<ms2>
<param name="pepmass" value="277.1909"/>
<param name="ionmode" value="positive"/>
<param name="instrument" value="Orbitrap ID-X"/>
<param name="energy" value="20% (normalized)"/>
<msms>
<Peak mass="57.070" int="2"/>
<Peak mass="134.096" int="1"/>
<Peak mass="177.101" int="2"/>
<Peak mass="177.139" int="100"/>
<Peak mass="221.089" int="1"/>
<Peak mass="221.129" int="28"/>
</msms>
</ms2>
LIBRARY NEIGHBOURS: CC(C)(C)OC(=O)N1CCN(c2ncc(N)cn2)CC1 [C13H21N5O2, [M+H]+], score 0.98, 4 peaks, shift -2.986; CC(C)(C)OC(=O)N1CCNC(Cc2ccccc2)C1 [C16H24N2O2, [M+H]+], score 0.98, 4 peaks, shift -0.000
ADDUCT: [M+H]+
FORMULA: C16H24N2O2
FRAGMENTS: 221.129 C12H17N2O2+, 177.139 C11H17N2+
SMILES: CC(C)(C)OC(=O)N1CCNCC1Cc1ccccc1
NAME: (S)-1-Boc-2-benzylpiperazine
